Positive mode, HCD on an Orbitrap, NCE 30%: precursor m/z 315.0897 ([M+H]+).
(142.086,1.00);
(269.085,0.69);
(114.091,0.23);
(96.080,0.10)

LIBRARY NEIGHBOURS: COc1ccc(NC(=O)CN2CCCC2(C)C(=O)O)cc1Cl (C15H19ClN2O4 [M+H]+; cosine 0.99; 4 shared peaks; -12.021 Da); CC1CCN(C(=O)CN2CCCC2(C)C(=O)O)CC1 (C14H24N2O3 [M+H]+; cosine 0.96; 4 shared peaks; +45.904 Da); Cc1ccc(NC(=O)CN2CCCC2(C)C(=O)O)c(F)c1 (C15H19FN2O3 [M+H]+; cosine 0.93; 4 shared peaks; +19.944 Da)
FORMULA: C14H16ClFN2O3
FRAGMENTS: 269.085 C13H15ClFN2O+, 142.086 C7H12NO2+, 114.091 C6H12NO+
SMILES: CC1(C(=O)O)CCCN1CC(=O)Nc1ccc(F)cc1Cl
